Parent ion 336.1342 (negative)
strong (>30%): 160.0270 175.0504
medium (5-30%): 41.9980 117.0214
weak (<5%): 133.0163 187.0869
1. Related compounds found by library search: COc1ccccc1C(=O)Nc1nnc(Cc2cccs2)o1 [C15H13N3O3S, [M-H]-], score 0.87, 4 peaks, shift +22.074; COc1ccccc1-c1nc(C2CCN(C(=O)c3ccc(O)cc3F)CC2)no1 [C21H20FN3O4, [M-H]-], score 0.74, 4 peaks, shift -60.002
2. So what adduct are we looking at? [M-H]-
3. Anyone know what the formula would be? C19H19N3O3
4. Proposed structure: COc1ccc(C(=O)Nc2nnc(Cc3ccc(C)cc3C)o2)cc1
5. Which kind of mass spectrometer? Orbitrap ID-X
6. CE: 60% (normalized)
